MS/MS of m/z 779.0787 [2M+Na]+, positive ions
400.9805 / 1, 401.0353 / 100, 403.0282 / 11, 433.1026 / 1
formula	C15H14N4O4S2
instrument	Bruker timsTOF Pro 2
collision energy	20 eV
ccs	249.0
